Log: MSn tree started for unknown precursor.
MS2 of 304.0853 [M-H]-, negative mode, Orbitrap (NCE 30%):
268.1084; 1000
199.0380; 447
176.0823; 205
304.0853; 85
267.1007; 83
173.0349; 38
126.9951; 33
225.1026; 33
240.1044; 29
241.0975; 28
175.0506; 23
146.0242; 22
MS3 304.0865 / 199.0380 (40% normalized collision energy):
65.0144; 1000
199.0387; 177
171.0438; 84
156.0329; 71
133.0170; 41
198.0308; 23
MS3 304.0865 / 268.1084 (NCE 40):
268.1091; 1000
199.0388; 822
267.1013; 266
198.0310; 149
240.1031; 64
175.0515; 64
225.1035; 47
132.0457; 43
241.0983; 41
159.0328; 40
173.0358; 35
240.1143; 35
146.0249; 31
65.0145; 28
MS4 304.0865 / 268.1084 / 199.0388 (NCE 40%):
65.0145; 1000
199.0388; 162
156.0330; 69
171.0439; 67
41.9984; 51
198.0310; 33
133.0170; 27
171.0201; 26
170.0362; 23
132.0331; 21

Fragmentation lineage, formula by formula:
C15H15ClN3O2-, minus C5H10Cl gives C10H5N3O2-
C15H15ClN3O2-, minus ClH gives C15H14N3O2-, minus C5H9 gives C10H5N3O2-
- Deduce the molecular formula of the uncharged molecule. C15H16ClN3O2
- Resolved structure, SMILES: O=C(Nc1cc(C2CCCC2)[nH]n1)c1cc(O)ccc1Cl
